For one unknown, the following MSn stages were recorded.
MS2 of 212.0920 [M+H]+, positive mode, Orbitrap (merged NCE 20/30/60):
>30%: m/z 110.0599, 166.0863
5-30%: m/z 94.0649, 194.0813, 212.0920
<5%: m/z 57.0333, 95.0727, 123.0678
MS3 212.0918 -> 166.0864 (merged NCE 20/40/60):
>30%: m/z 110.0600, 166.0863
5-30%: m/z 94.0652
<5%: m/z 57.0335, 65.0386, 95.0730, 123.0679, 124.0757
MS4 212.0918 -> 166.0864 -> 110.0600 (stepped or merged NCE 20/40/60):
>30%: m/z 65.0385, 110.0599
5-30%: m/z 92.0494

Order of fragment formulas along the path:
C10H14NO4+ -(CH2O2)-> C9H12NO2+ -(C3H4O)-> C6H8NO+
Determine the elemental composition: C10H13NO4
Compound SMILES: Cc1ccn(CC(C)(O)C(=O)O)c(=O)c1
